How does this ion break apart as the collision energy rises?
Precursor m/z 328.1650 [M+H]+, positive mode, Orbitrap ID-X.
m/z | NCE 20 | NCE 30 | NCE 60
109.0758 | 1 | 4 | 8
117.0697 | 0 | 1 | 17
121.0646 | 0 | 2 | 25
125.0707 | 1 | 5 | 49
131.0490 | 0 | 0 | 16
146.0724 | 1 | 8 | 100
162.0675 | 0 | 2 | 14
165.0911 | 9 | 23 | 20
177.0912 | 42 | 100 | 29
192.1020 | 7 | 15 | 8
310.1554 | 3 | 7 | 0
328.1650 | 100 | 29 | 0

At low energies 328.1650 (C18H22N3O3+) dominates the spectrum; 146.0724 (C10H10O+) does so at high energies.
{"fragments": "192.1020 C11H14NO2+; 177.0912 C11H13O2+; 165.0911 C10H13O2+; 162.0675 C10H10O2+; 146.0724 C10H10O+; 131.0490 C9H7O+; 121.0646 C8H9O+; 117.0697 C9H9+", "formula": "C18H21N3O3", "smiles": "Cc1cc(C)nc(C(=O)N2CCc3cc(OC)c(OC)cc3C2)n1"}
